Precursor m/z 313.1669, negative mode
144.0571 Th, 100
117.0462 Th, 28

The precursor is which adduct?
[M-H]-
Mass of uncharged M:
314.1743
Q: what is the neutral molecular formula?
C17H22N4O2
For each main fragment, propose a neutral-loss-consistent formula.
144.0571 C8H6N3-
Index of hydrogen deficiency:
9
Assigned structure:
CC1CN(C(=O)CCNc2ncnc3ccccc23)CC(C)O1
Instrument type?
Bruker timsTOF Pro 2
Which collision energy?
40 eV
Collision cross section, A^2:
174.1
